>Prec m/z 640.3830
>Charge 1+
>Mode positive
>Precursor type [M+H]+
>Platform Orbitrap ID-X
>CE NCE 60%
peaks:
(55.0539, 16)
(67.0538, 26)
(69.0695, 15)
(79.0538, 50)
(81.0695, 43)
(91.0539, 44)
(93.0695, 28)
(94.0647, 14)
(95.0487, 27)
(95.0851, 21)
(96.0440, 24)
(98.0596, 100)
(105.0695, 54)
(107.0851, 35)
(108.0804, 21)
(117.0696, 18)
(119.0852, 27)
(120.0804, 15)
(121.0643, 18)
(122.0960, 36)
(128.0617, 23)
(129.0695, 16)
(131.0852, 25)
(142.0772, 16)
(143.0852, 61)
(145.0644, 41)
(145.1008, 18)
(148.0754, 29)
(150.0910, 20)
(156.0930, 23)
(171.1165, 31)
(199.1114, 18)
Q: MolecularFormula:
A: C37H53NO8
Q: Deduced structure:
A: CON=C1CC2(CC3CC(CC=C(C)CC(C)C=CC=C4COC5C(O)C(C)=CC(C(=O)O3)C45O)O2)OC(C(C)=CC(C)C)C1C
Q: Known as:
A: Moxidectin
